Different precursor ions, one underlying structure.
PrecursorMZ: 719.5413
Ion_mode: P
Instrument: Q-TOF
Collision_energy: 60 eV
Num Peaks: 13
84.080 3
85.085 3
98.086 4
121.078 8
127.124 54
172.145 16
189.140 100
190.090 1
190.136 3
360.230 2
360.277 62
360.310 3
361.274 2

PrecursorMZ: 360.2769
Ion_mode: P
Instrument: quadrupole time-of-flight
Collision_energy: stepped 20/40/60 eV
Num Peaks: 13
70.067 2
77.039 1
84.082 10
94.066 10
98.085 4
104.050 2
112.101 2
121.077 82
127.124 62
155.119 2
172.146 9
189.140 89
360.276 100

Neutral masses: 359.2670 from 719.5413 as [2M+H]+, 359.2696 from 360.2769 as [M+H]+.
1. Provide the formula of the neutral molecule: C20H33N5O
2. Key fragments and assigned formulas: from the [2M+H]+ precursor, 360.277 C20H34N5O+, 189.140 C12H17N2+, 172.145 C8H18N3O+, 127.124 C7H15N2+, 121.078 C7H9N2+
3. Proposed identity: N-(2-cyclopentyl-4,5,6,7-tetrahydro-2H-indazol-7-yl)-2-(4-methylpiperazin-1-yl)propanamide
4. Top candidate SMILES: CC(C(=O)NC1CCCc2cn(C3CCCC3)nc21)N1CCN(C)CC1
